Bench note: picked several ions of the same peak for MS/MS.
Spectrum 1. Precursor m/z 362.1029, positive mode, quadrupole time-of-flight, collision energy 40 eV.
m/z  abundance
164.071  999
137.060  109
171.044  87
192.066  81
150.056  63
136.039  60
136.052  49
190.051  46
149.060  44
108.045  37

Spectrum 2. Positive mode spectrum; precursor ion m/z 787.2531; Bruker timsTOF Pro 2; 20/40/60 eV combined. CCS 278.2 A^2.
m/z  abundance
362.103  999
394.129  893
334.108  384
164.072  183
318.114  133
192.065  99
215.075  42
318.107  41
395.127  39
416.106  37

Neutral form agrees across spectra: 393.1218 from 362.1029 as [M+H-CH3OH]+, 393.1229 from 787.2531 as [2M+H]+.
Q: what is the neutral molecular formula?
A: C22H19NO6
Q: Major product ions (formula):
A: from the [M+H-CH3OH]+ precursor, 192.066 C10H10NO3+; 171.044 C11H7O2+; 164.071 C9H10NO2+; 150.056 C8H8NO2+; 137.060 C8H9O2+
Q: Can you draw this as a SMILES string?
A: COC(=O)c1ccc2ccccc2c1OCC(=O)Nc1ccc2c(c1)OCCO2
